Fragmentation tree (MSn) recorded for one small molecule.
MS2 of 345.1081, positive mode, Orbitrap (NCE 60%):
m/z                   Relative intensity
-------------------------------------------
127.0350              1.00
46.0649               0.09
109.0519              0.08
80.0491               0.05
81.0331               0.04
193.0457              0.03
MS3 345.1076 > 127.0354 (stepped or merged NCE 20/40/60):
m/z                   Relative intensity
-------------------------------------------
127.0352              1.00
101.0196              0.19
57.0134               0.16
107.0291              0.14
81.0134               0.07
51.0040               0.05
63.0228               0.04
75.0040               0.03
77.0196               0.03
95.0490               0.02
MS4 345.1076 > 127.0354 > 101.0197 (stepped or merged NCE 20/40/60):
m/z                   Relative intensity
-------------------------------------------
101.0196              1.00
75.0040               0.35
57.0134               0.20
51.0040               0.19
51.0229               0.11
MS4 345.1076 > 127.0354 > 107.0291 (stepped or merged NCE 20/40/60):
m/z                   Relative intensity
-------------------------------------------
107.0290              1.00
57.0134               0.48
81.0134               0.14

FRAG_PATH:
C15H19F2N2O3S+ -(C8H14N2O3S)-> C7H5F2+ -(C2H2)-> C5H3F2+
C15H19F2N2O3S+ -(C8H14N2O3S)-> C7H5F2+ -(FH)-> C7H4F+
- Adduct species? [M+H]+
- Molecular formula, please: C15H18F2N2O3S
- Proposed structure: CN(C)C(CNS(=O)(=O)Cc1cc(F)ccc1F)c1ccco1
